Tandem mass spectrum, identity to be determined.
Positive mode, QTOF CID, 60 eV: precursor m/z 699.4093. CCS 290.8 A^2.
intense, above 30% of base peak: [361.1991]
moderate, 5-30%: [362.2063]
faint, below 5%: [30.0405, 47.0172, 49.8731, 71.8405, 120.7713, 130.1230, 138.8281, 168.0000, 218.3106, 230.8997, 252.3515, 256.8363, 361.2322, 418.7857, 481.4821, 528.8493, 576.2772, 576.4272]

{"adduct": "[2M+Na]+", "neutral_mass": "338.2107", "fragments": "361.1991 C20H26N4NaO+", "formula": "C20H26N4O", "rdbe": "10", "groups": "amide; benzene ring; piperazine", "smiles": "Cc1cnc(C)c(N2CCN(C(=O)c3ccc(C(C)C)cc3)CC2)n1"}
